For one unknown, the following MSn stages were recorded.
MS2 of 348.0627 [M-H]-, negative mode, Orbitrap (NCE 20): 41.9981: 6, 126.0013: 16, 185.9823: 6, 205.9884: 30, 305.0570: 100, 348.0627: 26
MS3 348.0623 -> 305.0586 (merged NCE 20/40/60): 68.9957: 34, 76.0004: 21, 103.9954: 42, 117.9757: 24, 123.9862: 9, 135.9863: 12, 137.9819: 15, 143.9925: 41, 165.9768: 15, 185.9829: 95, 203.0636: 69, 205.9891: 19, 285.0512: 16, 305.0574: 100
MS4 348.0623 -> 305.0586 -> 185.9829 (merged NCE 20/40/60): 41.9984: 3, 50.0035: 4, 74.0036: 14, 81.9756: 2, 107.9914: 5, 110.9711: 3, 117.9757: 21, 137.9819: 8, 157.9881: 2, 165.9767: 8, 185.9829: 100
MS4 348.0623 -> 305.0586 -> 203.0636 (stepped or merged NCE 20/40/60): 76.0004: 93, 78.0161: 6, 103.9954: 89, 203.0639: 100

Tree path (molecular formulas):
C13H13F3N3O3S- -(CHNO)-> C12H12F3N2O2S- -(C5H10FNO)-> C7H2F2NOS-
C13H13F3N3O3S- -(CHNO)-> C12H12F3N2O2S- -(C4H3FS)-> C8H9F2N2O2-
Q: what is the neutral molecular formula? C13H14F3N3O3S. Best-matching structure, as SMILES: CC(C)CN1C(=O)NC(NC(=O)c2cccs2)(C(F)(F)F)C1=O.
